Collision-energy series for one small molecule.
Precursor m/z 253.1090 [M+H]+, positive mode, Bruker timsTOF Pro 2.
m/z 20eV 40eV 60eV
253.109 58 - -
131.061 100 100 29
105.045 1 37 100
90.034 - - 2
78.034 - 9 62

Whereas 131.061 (C8H7N2+) is the most intense fragment under gentle conditions, 105.045 (C6H5N2+) prevails under harsh ones.
1. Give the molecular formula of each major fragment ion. 131.061 C8H7N2+, 105.045 C6H5N2+, 78.034 C5H4N+
2. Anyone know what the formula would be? C14H12N4O
3. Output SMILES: O=C(NCc1cn2ccccc2n1)c1ccncc1
